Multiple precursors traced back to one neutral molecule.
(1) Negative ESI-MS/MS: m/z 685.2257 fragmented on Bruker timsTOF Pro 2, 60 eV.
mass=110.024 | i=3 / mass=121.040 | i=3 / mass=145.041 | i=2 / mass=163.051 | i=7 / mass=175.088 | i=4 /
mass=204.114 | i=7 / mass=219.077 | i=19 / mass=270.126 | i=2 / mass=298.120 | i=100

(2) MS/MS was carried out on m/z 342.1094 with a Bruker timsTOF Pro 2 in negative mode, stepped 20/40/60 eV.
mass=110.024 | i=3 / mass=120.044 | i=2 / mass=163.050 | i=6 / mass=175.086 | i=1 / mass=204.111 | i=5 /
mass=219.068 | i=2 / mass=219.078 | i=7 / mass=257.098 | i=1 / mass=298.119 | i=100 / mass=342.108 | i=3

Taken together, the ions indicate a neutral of 343.1165 from 685.2257 as [2M-H]-, 343.1167 from 342.1094 as [M-H]-.
FORMULA	C17H17N3O5
FRAGMENTS	from the [2M-H]- precursor, 298.120 C16H16N3O3-; 219.077 C11H11N2O3-; 204.114 C11H14N3O-; 175.088 C10H11N2O-; 163.051 C8H7N2O2-
SMILES	C1CC(NC(=O)c2cccc(C(=O)O)n2)CCN1C(=O)c1ccoc1
